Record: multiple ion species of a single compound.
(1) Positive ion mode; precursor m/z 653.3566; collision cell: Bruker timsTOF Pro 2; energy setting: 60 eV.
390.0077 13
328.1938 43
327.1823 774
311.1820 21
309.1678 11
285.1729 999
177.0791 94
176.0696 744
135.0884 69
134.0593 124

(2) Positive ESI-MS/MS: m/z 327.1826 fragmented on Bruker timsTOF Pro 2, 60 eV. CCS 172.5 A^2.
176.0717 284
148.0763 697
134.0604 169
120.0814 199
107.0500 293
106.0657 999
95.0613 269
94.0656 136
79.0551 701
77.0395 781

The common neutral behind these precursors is 326.1747 from 653.3566 as [2M+H]+; 326.1753 from 327.1826 as [M+H]+.
FORMULA	C18H22N4O2
FRAGMENTS	from the [M+H]+ precursor, 176.0717 C10H10NO2+, 148.0763 C9H10NO+, 106.0657 C7H8N+, 95.0613 C5H7N2+, 77.0395 C6H5+
SMILES	CC(=O)Nc1cc(C(=O)N2CCC(c3cnn(C)c3)C2)ccc1C
